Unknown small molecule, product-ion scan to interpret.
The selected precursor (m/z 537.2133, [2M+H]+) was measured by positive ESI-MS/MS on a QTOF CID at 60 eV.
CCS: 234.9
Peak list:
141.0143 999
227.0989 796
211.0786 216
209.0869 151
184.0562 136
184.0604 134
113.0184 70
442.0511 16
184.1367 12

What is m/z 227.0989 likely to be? C11H13F2N2O+. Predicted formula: C13H14F2N2O2. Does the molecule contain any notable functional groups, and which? amide; benzene ring; piperazine; aryl fluoride. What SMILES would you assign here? CC(=O)N1CCN(C(=O)c2ccc(F)cc2F)CC1.
